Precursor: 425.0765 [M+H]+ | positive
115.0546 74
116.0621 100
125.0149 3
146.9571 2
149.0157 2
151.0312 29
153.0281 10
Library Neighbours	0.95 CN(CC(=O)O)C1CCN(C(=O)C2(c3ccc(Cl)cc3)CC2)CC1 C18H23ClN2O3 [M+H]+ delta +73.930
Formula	C19H21ClN2O3S2
Fragments	151.0312 C9H8Cl+; 116.0621 C9H8+; 115.0546 C9H7+
Diagnostic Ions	125.0149 = chlorobenzyl
Rdbe	10
Smiles	O=C(N1CCC(NS(=O)(=O)c2cccs2)CC1)C1(c2ccc(Cl)cc2)CC1
Instrument	Bruker timsTOF Pro 2
Collision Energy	60 eV
Ccs	196.5
